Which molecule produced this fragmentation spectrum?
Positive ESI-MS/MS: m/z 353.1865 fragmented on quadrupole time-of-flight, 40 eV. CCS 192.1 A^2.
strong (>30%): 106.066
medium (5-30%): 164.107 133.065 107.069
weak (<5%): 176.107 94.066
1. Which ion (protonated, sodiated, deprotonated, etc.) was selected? [M+H]+
2. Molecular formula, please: C21H24N2O3
3. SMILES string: CC(C)C(=O)Nc1ccc(CNC(=O)C2OCCc3ccccc32)cc1
